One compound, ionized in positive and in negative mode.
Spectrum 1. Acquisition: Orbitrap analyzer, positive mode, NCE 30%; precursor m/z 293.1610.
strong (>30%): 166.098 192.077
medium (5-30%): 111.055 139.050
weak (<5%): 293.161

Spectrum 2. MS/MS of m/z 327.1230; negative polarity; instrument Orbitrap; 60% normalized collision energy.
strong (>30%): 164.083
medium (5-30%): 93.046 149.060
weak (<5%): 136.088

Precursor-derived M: 292.1537 from 293.1610 as [M+H]+, 292.1536 from 327.1230 as [M+Cl]-.
formula: C14H20N4O3
fragments: from the [M+H]+ precursor, 192.077 C9H10N3O2+; 166.098 C8H12N3O+; 111.055 C5H7N2O+
smiles: CN(C)C(=O)c1cc(NC(=O)NC2(C)CCOC2)ccn1
